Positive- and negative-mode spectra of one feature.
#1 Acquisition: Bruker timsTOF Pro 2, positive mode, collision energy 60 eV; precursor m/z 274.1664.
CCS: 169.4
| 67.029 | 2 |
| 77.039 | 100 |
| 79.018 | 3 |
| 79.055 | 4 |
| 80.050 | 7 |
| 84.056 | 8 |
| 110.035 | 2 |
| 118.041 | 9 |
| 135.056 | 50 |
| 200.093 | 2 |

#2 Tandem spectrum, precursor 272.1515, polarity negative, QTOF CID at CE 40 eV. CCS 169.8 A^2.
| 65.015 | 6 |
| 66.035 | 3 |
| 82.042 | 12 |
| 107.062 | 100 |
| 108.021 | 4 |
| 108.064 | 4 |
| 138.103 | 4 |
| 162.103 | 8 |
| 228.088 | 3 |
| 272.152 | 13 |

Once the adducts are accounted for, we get 273.1591 from 274.1664 as [M+H]+, 273.1588 from 272.1515 as [M-H]-.
What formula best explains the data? C14H19N5O. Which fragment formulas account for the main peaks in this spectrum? from the [M-H]- precursor, 138.103 C7H12N3-, 108.021 C4H2N3O-, 107.062 C6H7N2-, 82.042 C3H4N3-, 65.015 C3HN2-. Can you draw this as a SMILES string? CC(C)Cn1nccc1NC(=O)c1cc(C2CC2)[nH]n1. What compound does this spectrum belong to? 5-cyclopropyl-N-[1-(2-methylpropyl)-1H-pyrazol-5-yl]-1H-pyrazole-3-carboxamide.
